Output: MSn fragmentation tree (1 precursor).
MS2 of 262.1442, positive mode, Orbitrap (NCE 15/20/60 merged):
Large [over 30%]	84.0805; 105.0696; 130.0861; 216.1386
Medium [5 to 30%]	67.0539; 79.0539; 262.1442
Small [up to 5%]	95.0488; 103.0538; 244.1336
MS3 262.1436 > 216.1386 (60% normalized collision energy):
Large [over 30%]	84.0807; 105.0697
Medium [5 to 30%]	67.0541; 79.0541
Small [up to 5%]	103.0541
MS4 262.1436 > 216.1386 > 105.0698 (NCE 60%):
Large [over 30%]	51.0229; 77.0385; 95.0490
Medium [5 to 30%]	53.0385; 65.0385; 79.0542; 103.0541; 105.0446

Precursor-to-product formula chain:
C15H20NO3+ -(CH2O2)-> C14H18NO+ -(C6H9NO)-> C8H9+
{"adduct": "[M+H]+", "formula": "C15H19NO3", "smiles": "Cc1cccc(CC(=O)NC2(C(=O)O)CCCC2)c1"}
